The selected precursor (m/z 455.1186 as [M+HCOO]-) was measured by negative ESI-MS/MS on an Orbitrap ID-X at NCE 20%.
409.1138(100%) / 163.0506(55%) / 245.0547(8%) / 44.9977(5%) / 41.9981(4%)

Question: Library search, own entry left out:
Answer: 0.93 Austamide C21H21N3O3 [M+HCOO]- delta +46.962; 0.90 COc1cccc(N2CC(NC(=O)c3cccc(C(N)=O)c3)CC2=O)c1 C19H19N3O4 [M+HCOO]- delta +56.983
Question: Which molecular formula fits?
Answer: C21H19FN4O2S
Question: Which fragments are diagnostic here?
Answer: 41.9981 = cyanate
Question: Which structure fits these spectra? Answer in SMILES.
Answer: Cc1nn(Cc2ccc(F)cc2)c2sc(C(=O)NCCc3ccc(=O)[nH]c3)cc12
